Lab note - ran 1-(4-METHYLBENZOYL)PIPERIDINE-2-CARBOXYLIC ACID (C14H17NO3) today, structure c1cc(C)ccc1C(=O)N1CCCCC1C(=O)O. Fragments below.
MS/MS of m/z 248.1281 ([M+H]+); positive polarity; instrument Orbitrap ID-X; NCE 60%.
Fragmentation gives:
**abundant** 119.0488 [C8H7O+] 109.0644 91.0539 [C7H7+]
**less abundant** 84.0804 [C5H10N+] 65.0383 [C5H5+]
